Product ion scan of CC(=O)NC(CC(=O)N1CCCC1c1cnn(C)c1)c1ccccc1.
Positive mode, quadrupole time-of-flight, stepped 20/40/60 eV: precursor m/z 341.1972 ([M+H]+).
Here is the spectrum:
106.066, 100 "C7H8N+"
135.093, 93 "C8H11N2+"
131.050, 76 "C9H7O+"
152.119, 65 "C8H14N3+"
190.087, 53 "C11H12NO2+"
148.077, 45 "C9H10NO+"
178.098, 36 "C9H12N3O+"
103.055, 36 "C8H7+"
CCS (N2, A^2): 176.8
